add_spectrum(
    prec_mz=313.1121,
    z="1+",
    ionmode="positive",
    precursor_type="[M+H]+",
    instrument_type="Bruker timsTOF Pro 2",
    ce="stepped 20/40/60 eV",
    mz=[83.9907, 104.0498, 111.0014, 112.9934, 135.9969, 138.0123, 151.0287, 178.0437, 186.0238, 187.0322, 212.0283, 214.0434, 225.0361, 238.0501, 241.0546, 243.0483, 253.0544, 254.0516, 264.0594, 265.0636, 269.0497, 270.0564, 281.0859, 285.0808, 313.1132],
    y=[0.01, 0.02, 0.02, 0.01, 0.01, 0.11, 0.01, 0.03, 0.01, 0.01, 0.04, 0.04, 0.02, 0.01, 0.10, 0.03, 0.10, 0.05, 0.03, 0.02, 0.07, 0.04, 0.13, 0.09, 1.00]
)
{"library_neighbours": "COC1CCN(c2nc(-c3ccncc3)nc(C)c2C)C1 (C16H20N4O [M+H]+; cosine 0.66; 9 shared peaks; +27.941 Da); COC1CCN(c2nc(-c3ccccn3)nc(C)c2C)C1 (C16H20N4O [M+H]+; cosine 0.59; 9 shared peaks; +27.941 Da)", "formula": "C16H16N4OS", "smiles": "COC1CCN(c2ncnc3c(-c4ccccc4)nsc23)C1"}
